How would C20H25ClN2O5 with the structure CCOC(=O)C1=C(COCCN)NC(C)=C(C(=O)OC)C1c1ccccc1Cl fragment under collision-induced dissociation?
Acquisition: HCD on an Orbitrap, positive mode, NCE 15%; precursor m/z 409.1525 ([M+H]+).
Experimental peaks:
peak & Peak m/z & intensity \\
1 & 377.1262 & 4 \\
2 & 294.0891 & 47 \\
3 & 238.0629 & 100 \\
4 & 206.0369 & 3 \\
